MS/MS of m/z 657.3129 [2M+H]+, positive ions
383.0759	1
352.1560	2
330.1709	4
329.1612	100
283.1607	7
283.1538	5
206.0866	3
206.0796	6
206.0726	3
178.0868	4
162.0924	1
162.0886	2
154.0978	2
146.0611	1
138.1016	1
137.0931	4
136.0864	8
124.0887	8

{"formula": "C17H20N4O3", "groups": "carboxylic acid, tertiary amine, benzene ring", "smiles": "C1COc2ccccc2C(C(=O)O)N1Cc1nnc2n1CCCC2", "instrument": "Bruker timsTOF Pro 2", "collision_energy": "20/40/60 eV combined", "ccs": "246.8"}
